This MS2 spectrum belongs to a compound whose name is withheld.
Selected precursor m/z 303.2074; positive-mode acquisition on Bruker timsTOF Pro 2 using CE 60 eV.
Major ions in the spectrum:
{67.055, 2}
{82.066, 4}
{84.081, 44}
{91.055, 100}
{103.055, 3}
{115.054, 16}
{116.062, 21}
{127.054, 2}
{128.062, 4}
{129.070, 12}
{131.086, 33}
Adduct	[M+H]+
Formula	C18H26N2O2
Smiles	CCOC1CCN(C(=O)NC2CCc3ccccc3C2)CC1
